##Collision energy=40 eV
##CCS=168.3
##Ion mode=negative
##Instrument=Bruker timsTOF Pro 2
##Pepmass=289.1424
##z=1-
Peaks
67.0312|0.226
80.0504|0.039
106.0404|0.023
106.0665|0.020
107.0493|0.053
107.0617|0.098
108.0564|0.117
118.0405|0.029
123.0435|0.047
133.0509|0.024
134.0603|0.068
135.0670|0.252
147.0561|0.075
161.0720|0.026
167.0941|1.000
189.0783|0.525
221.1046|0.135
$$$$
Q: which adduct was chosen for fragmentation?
[M-H]-
What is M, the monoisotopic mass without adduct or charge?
290.1491
Which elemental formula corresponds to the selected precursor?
C13H17N6O2-
Major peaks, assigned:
189.0783 C9H9N4O-; 167.0941 C7H11N4O-; 135.0670 C6H7N4-
How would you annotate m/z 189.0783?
C9H9N4O-
Loss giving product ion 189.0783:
C4H8N2O
Elemental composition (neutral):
C13H18N6O2
Sum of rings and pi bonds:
8
Please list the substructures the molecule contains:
amide; methoxy; pyrrolidine; pyrazole
Write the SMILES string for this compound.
C(=O)(CCn1cccn1)N1CC(OC)C(c2c[nH]nn2)C1
Structure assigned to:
1-[(3S,4S)-3-methoxy-4-(1H-1,2,3-triazol-4-yl)pyrrolidin-1-yl]-3-(1H-pyrazol-1-yl)propan-1-one
